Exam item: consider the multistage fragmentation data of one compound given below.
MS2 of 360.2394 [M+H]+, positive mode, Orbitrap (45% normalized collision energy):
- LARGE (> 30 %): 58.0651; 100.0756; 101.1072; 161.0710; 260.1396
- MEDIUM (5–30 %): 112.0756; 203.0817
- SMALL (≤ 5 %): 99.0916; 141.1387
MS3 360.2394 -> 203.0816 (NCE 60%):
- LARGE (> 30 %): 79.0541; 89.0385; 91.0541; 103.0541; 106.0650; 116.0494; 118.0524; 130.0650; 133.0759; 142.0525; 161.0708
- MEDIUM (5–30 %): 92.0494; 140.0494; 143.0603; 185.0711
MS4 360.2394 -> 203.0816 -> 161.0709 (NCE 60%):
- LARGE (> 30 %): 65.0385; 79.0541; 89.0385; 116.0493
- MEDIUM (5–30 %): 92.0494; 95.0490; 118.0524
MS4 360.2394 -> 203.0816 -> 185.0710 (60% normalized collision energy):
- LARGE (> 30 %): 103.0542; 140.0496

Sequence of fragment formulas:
C19H30N5O2+ -(C8H19N3)-> C11H11N2O2+ -(C2H2O)-> C9H9N2O+
C19H30N5O2+ -(C8H19N3)-> C11H11N2O2+ -(H2O)-> C11H9N2O+
Give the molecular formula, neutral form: C19H29N5O2
Annotated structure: Cc1[nH]c(=O)c(C#N)c(C)c1CCC(=O)NCC(C)N1CCN(C)CC1
